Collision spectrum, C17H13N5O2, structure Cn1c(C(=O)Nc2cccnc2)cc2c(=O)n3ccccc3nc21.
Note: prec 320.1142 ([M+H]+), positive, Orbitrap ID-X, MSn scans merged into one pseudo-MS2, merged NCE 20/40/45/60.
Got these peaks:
51.0229:3 56.0495:4 66.0337:7 78.0337:8 79.0415:6 93.0447:7 94.0287:5 96.0443:10 121.0394:100 129.0447:15 172.0868:8 198.0661:4 200.0817:20 226.0611:15 320.1144:12
